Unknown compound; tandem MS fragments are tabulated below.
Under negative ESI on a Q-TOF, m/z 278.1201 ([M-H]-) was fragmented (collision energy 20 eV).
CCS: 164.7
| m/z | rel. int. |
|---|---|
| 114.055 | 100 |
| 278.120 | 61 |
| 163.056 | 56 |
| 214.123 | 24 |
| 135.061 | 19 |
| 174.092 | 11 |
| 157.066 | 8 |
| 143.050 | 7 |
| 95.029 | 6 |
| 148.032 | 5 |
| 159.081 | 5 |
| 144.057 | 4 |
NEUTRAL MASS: 279.1271
PRECURSOR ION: C15H17FNO3-
FRAGMENTS: 214.123 C14H16NO-; 163.056 C10H8FO-; 114.055 C5H8NO2-
FORMULA: C15H18FNO3
RDBE: 7
GROUPS: carboxylic acid, amide, benzene ring, aryl fluoride
SMILES: c1cccc(CC(C)C(=O)N(CC(=O)O)C2CC2)c1F
